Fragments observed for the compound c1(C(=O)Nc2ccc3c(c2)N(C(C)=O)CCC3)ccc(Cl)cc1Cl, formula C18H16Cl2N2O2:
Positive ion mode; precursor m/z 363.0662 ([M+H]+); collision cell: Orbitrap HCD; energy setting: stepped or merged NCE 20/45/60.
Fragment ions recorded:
122.0597 21
132.0805 13 C9H10N+
146.0598 5 C9H8NO+
147.0914 4 C9H11N2+
150.0911 26
172.9553 61 C7H3Cl2O+
174.0911 4 C11H12NO+
293.0241 17 C14H11Cl2N2O+
303.0449 6 C16H13Cl2N2+
321.0553 29 C16H15Cl2N2O+
345.0552 10 C18H15Cl2N2O+
363.0655 100 C18H17Cl2N2O2+
